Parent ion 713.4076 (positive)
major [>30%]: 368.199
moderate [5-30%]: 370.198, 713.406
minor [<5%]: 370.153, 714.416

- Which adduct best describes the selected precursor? [2M+Na]+
- Formula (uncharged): C16H31N3O3S
- Instrument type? Bruker timsTOF Pro 2
- Energy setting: 20 eV
- CCS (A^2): 262.4
